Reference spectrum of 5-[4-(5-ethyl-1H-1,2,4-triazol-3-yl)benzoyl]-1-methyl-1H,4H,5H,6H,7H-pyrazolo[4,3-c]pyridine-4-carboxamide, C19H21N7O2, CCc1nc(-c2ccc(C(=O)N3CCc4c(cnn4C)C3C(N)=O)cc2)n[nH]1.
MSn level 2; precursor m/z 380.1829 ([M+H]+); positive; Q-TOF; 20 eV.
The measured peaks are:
Medium [5–30 %]: 380.1823 [C19H22N7O2+] 363.1541 [C19H19N6O2+] | Tall [> 30 %]: 335.1617 [C18H19N6O+] 200.0821 [C11H10N3O+]
